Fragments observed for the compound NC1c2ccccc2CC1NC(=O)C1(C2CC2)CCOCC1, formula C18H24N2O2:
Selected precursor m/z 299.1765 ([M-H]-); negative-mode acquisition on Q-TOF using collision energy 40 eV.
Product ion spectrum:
ProductMz: 299.175 282.146 173.074 168.103 124.075 120.082 116.050 91.054
Abund: 58 5 11 100 6 8 7 4
assignment: [C18H23N2O2-] - - [C9H14NO2-] [C7H10NO-] [C8H10N-] [C8H6N-] [C7H7-]
